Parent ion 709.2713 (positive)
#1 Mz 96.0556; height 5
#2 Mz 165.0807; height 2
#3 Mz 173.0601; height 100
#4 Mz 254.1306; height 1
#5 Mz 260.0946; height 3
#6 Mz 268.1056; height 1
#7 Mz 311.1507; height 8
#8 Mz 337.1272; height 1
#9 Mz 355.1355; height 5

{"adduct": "[2M+H]+", "neutral_mass": "354.1328", "formula": "C18H18N4O4", "fragments": "311.1507 C17H19N4O2+, 173.0601 C11H9O2+, 96.0556 C4H6N3+", "smiles": "Cc1cc2occ(C(=O)N3Cc4nnc(C)n4CC3C(=O)O)c2cc1C", "instrument": "Bruker timsTOF Pro 2", "collision_energy": "60 eV", "ccs": "258.1"}
